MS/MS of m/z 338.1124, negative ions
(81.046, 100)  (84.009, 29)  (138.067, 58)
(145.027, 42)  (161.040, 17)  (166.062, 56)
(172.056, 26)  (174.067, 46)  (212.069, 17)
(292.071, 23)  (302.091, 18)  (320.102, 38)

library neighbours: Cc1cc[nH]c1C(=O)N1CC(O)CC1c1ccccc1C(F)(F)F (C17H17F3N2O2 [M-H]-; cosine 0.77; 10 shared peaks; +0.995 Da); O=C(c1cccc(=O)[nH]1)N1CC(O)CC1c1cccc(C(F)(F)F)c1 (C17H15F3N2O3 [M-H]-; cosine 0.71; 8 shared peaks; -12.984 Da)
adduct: [M-H]-
formula: C16H16F3N3O2
fragments: 174.067 C9H8N3O-, 166.062 C7H8N3O2-, 145.027 C7H4F3-, 138.067 C6H8N3O-, 81.046 C4H5N2-
groups: amide; alcohol; benzene ring; pyrrolidine; pyrazole; trifluoromethyl
smiles: C1(O)CC(c2ccccc2C(F)(F)F)N(C(=O)c2cc(C)n[nH]2)C1
instrument: Bruker timsTOF Pro 2
collision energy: 40 eV
ccs: 175.6
